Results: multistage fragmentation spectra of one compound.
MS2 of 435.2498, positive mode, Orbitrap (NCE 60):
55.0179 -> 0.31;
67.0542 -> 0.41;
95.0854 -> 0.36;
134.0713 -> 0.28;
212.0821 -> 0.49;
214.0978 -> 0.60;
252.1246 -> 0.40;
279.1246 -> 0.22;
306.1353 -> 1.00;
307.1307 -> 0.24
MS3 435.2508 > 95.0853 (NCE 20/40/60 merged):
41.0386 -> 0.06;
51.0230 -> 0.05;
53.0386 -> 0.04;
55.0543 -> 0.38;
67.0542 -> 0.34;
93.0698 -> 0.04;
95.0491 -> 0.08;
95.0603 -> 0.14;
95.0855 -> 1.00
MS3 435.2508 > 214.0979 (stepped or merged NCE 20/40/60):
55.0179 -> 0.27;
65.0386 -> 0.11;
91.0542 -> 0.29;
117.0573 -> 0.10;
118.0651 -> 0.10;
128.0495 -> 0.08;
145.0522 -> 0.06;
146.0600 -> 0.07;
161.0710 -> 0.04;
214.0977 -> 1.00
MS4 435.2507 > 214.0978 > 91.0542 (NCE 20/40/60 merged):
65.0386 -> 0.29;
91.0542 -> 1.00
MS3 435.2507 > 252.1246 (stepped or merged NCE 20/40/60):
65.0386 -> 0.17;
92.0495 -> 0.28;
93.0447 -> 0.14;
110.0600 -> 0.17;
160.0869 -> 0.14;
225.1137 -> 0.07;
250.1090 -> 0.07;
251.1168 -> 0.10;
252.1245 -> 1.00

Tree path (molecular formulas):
C24H31N6O2+ -(C17H20N6O2)-> C7H11+
C24H31N6O2+ -(C12H19N3O)-> C12H12N3O+ -(C5H5N3O)-> C7H7+
C24H31N6O2+ -(C10H17NO2)-> C14H14N5+
Which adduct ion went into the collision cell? [M+H]+. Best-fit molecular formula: C24H30N6O2. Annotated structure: C=CC(=O)Nc1cccc(Nc2cc(N3CCCCC3CCO)nc3c(CC)cnn23)c1. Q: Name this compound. CDK12-IN-E9.
